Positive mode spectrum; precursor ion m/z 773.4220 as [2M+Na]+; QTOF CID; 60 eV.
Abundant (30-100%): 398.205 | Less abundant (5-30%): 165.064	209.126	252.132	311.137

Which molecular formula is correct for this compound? C20H29N3O4
Inferred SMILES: Cc1ccc2c(c1C)OCC2NC(=O)N1CCCC(O)(CC(=O)N(C)C)C1
